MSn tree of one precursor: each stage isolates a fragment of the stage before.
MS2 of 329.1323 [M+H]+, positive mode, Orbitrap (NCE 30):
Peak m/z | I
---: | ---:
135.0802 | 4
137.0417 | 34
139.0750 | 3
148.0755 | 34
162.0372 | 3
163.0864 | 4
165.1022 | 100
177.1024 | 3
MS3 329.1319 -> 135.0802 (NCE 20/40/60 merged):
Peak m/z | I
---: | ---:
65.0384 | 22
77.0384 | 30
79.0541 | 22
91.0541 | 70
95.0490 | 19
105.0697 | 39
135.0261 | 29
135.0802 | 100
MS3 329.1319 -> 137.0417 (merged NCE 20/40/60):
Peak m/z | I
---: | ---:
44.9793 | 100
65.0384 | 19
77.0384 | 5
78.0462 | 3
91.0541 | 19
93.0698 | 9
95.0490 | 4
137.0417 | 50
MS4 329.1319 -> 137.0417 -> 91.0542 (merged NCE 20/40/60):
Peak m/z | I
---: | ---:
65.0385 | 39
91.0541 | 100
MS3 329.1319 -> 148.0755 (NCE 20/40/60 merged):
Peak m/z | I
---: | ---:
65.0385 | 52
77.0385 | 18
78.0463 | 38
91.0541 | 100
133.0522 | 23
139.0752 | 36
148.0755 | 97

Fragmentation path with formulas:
C18H21N2O2S+ -(C10H12N2O2)-> C8H9S+ -(CH2S)-> C7H7+
C18H21N2O2S+ -(C9H11NOS)-> C9H10NO+
1. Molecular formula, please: C18H20N2O2S
2. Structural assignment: COc1cc(C=NNC(=O)CSc2ccccc2C)ccc1C
3. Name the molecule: N'-(3-methoxy-4-methylbenzylidene)-2-[(2-methylphenyl)sulfanyl]acetohydrazide
